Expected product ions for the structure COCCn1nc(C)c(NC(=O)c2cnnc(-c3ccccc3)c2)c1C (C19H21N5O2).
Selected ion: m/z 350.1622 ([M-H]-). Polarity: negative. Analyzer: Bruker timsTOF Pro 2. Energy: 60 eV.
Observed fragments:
mz,intensity,formula
101.039,76,
127.057,100,
136.053,78,
155.061,8,C10H7N2-
Collision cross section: 195.4
